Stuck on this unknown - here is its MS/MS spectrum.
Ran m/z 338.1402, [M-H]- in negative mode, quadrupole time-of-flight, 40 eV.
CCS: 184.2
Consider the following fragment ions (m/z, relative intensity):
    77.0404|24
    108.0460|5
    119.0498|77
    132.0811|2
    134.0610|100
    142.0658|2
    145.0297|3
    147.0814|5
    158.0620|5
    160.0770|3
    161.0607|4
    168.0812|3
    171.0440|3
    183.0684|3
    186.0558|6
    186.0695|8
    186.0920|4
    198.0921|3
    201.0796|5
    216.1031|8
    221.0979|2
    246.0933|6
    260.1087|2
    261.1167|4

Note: [M-H]- assumed; M = 338.1402 + 1.0073 = 339.1475 Da.
Candidates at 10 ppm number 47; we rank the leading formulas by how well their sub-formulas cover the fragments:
C13H21N7O2S -0.8 ppm, 100%
C20H21NO4 +1.2 ppm, 100%
C17H22FNO5 -2.1 ppm, 100%
Tied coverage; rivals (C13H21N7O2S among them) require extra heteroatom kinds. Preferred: C20H21NO4, +1.2 ppm, RDBE 11.
Fragment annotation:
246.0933 C17H12NO-, loss of C3H8O3
216.1031 C13H14NO2-, loss of C7H6O2
201.0796 C12H11NO2-, loss of C8H9O2
186.0695 C12H10O2-, loss of C8H10NO2
186.0558 C11H8NO2-, loss of C9H12O2
134.0610 C8H8NO-, loss of C12H12O3
119.0498 C8H7O-, loss of C12H13NO3
108.0460 C6H6NO-, loss of C14H14O3
77.0404 C6H5-, loss of C14H15NO4
Conclusion: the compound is COc1cccc(C2CC(N(C)C(=O)c3ccc(C(=O)O)cc3)C2)c1, formula C20H21NO4.
